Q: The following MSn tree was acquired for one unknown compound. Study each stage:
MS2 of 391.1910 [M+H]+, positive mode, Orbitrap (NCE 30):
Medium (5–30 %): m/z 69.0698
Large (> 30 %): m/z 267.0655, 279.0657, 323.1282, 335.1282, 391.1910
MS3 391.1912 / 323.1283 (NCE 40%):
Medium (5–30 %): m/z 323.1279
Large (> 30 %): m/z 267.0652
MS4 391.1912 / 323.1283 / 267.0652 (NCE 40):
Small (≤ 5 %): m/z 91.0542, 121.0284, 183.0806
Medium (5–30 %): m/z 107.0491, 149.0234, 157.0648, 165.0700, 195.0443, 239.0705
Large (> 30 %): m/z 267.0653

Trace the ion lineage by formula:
C25H27O4+, minus C5H8 gives C20H19O4+, minus C4H8 gives C16H11O4+
1. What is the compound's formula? C25H26O4
2. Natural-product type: Shikimates and Phenylpropanoids > Isoflavonoids
3. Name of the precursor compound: Erysubin f
4. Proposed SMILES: CC(C)=CCc1cc(-c2coc3c(CC=C(C)C)c(O)ccc3c2=O)ccc1O
